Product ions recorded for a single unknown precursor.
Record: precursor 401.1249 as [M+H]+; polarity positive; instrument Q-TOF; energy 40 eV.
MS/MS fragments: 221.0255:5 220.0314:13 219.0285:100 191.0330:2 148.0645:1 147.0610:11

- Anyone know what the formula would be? C20H18F2N4OS
- 2D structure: Cc1cc(C(=O)N2CCN(c3ncc(F)cn3)CC2)sc1-c1ccc(F)cc1
